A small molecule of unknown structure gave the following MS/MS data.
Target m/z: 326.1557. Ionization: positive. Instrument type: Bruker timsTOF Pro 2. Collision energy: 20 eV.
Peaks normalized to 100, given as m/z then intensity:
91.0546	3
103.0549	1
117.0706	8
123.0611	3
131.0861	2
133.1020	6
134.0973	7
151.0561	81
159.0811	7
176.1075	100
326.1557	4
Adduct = [M+H]+
Neutral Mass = 325.1478
Formula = C20H20FNO2
Name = N-[(4S)-8-fluoro-3,4-dihydro-2H-1-benzopyran-4-yl]-2-[(1S,2R)-2-phenylcyclopropyl]acetamide
Smiles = c1ccccc1C1CC1CC(=O)NC1CCOc2c(F)cccc21
